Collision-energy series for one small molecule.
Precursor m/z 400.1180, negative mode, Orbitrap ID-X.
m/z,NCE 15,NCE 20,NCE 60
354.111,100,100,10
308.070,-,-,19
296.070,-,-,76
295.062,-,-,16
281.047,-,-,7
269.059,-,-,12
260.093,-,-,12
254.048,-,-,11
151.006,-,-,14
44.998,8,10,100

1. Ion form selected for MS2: [M+HCOO]-
2. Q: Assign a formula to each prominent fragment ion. 354.111 C18H17ClN5O-, 308.070 C16H11ClN5-, 296.070 C15H11ClN5-
3. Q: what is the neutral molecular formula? C18H18ClN5O
4. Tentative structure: OCCCNc1cc(-c2ccnc(Nc3cccc(Cl)c3)n2)ccn1
